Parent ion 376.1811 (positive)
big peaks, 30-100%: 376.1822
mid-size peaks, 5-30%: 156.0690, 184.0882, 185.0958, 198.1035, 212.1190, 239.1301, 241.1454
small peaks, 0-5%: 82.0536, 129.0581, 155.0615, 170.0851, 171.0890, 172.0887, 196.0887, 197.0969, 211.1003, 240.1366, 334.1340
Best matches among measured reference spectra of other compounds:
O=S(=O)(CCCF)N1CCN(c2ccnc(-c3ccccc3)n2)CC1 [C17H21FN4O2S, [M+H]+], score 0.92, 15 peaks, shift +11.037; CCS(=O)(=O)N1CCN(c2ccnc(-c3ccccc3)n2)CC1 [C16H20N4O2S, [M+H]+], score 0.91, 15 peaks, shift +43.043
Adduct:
[M+H]+
Formula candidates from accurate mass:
C13H28F2N3O5P (+1.0 ppm), C10H27ClFN9OS (+1.7 ppm), C18H25N5O2S (+2.5 ppm), C11H25F3N7O2P (-5.7 ppm); 70 CHNOPSFCl formulas within 10 ppm
Which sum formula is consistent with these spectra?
C18H25N5O2S
Which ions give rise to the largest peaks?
241.1454 C14H17N4+; 239.1301 C14H15N4+; 212.1190 C13H14N3+; 198.1035 C12H12N3+; 184.0882 C11H10N3+; 156.0690 C10H8N2+
Please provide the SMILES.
CC(C)N(C)S(=O)(=O)N1CCN(c2ccnc(-c3ccccc3)n2)CC1
Proper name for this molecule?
N-methyl-4-(2-phenylpyrimidin-4-yl)-N-(propan-2-yl)piperazine-1-sulfonamide
Which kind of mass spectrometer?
Bruker timsTOF Pro 2
CE:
stepped 20/40/60 eV
Collision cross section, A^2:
191.1
